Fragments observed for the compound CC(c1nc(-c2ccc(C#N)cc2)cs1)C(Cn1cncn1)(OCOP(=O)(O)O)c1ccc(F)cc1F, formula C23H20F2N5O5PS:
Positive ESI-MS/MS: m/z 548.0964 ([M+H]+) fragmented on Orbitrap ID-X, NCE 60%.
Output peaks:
# Big peaks
213.048 [C12H9N2S+],84.081,160.021 [C9H6NS+],336.053,165.051,351.076,187.032 [C10H7N2S+]
# Mid-size peaks
130.086,127.035,116.049,227.064,331.070 [C20H12FN2S+]
